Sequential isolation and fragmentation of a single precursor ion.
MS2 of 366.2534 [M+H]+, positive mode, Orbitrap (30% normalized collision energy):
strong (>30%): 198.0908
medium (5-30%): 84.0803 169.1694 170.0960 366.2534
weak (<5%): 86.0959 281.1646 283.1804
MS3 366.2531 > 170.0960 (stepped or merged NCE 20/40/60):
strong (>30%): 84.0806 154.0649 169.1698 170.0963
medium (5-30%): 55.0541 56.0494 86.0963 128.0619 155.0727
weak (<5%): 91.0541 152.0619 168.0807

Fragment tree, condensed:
C23H32N3O+ -(C11H20N2O)-> C12H12N+
{"formula": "C23H31N3O", "smiles": "Cc1ccc(-n2cccc2CC(=O)N2CCC(N3CCCCC3)CC2)cc1", "name": "1-{[1,4'-BIPIPERIDIN]-1'-YL}-2-[1-(4-METHYLPHENYL)-1H-PYRROL-2-YL]ETHAN-1-ONE"}
